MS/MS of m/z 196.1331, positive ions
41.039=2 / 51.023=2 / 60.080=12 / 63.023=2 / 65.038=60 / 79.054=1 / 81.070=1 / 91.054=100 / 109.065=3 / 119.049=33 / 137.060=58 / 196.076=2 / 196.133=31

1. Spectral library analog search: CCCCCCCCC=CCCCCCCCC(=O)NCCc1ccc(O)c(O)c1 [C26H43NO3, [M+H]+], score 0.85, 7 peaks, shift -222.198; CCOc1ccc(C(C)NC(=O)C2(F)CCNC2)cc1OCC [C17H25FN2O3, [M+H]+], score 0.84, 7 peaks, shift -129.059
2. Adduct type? [M]+
3. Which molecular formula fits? C11H18NO2+
4. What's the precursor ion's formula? C11H18NO2+
5. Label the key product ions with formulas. 137.060 C8H9O2+, 119.049 C8H7O+, 91.054 C7H7+, 65.038 C5H5+, 60.080 C3H10N+
6. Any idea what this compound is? Coryneine
7. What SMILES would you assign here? c1(CC[N+](C)(C)C)ccc(O)c(O)c1
8. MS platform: Orbitrap ID-X, MSn scans merged into one pseudo-MS2
9. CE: stepped or merged NCE 20/30/40/60
